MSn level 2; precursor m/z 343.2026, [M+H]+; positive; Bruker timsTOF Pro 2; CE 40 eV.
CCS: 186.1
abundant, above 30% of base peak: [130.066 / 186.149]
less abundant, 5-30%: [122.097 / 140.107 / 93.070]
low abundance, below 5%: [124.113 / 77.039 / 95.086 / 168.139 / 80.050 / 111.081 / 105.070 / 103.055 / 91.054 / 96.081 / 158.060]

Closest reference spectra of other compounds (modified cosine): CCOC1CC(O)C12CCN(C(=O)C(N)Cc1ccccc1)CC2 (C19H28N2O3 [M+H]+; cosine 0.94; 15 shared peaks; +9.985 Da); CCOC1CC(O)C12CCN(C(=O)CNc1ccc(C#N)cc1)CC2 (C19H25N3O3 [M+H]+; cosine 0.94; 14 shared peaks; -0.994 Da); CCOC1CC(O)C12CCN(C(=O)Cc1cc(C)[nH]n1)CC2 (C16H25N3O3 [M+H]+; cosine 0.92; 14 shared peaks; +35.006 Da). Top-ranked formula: C20H26N2O3. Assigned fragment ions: 186.149 C10H20NO2+, 140.107 C8H14NO+, 130.066 C9H8N+, 122.097 C8H12N+, 93.070 C7H9+. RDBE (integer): 9. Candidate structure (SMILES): CCOC1CC(O)C12CCN(C(=O)Cc1c[nH]c3ccccc13)CC2.
